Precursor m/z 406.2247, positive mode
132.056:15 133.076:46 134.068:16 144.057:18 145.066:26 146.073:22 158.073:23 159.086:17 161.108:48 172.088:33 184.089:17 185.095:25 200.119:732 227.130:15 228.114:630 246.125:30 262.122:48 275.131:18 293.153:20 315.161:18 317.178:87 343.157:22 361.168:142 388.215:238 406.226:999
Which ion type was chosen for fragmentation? [M+H]+. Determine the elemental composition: C23H27N5O2. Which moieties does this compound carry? amide; benzene ring; pyridine; imidazole. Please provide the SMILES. c1(C)ccc(C(=O)NCC)cc1NC(=O)c1cc(C)nc2c1nc1n2CCCCC1. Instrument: Bruker timsTOF Pro 2. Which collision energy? 20/40/60 eV combined. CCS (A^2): 206.1.
